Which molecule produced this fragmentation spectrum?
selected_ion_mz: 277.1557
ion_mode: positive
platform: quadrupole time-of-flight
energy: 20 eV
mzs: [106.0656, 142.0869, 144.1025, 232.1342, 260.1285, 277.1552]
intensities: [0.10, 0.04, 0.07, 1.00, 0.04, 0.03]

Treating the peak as [M+H]+ leaves a neutral of 277.1557 - 1.0073 = 276.1484 Da.
How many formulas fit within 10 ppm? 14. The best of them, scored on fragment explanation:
C12H21FN2O4 -0.4 ppm, 9%
C15H20N2O3 +3.7 ppm, 97%
C13H22F2N2S +4.5 ppm, 11%
C9H21N6O2P +7.5 ppm, 20%
C8H17FN8O2 +9.3 ppm, 17%
Looks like C15H20N2O3 is the answer: fragments fit, +3.7 ppm, RDBE 7.
Which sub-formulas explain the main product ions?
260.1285 C15H18NO3+, loss of ammonia (H3N)
232.1342 C14H18NO2+, loss of formamide (or NH3 + CO) (CH3NO)
144.1025 C7H14NO2+, loss of C8H7NO
142.0869 C7H12NO2+, loss of C8H9NO
106.0656 C7H8N+, loss of C8H13NO3
The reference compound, COC(=O)C1CCN(C(=O)C(N)c2ccccc2)CC1, has the formula C15H20N2O3.
Stereochemistry: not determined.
